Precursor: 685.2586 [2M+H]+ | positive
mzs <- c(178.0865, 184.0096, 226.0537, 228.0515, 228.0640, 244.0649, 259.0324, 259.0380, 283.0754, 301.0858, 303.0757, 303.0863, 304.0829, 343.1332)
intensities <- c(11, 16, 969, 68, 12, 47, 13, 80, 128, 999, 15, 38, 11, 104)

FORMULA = C15H22N2O5S
GROUPS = ester, amide, sulfonamide, benzene ring
SMILES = c1ccc(C(=O)NCC(=O)OC(C)C)cc1S(=O)(=O)NC(C)C
INSTRUMENT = Bruker timsTOF Pro 2
COLLISION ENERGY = 40 eV
CCS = 262.4
